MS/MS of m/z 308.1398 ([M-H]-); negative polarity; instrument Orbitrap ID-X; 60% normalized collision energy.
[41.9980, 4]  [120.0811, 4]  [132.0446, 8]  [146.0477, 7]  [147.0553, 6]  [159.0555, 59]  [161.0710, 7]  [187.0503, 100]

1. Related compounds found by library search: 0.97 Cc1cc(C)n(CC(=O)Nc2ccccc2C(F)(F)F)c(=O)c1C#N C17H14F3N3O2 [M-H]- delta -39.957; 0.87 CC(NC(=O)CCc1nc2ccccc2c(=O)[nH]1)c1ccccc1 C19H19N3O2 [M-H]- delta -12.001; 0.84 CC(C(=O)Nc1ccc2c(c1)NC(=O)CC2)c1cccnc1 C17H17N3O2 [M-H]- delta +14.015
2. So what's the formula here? C18H19N3O2
3. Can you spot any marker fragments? 41.9980 = cyanate
4. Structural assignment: Cc1ccc(NC(=O)Cn2c(C)cc(C)c(C#N)c2=O)cc1C
